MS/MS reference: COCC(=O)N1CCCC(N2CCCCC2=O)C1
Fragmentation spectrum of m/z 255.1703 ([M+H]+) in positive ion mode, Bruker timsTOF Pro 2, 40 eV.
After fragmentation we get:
  156.102 ... 11
  128.108 ... 13
  112.077 ... 9
  100.076 ... 23
  98.097 ... 32
  96.082 ... 100
  84.082 ... 36
  82.066 ... 18
CCS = 155.9
